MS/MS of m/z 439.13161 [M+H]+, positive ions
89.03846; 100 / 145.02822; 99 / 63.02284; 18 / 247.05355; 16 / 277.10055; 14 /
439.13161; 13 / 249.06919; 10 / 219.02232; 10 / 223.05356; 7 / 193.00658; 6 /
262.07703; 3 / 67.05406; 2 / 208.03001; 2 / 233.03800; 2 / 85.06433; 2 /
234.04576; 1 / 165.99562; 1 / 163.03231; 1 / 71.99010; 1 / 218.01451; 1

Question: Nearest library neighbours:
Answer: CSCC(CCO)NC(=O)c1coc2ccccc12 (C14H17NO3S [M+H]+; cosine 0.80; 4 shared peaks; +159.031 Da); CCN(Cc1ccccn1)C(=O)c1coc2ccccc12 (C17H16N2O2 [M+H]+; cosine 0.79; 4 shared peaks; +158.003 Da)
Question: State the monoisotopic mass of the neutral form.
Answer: 438.1249
Question: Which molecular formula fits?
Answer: C23H22N2O5S
Question: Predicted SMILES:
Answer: COc1ccc(OC)c2sc(N(CC3CCCO3)C(=O)c3cc4ccccc4o3)nc12
Question: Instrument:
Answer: Orbitrap ID-X, MSn scans merged into one pseudo-MS2
Question: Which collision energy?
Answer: merged NCE 20/40/45/60
